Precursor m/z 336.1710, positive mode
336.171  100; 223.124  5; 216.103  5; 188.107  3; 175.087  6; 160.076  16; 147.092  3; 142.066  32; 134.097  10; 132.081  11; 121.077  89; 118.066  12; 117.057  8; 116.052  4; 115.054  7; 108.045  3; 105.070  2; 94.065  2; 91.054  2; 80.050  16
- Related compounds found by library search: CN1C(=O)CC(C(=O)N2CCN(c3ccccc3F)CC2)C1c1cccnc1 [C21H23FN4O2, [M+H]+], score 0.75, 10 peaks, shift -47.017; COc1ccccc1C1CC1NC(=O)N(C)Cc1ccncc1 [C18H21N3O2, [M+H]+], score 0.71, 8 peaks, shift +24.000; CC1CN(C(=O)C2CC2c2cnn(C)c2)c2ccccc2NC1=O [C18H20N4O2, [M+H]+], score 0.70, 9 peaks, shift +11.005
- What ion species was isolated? [M+H]+
- Elemental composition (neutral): C20H21N3O2
- Identify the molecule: 1-methyl-4-(6-methyl-2,3-dihydro-1H-indole-1-carbonyl)-5-(pyridin-3-yl)pyrrolidin-2-one
- Write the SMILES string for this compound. c12ccc(C)cc1N(C(=O)C1CC(=O)N(C)C1c1cccnc1)CC2
- Instrument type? Bruker timsTOF Pro 2
- Energy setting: stepped 20/40/60 eV
- Collision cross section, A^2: 190.9
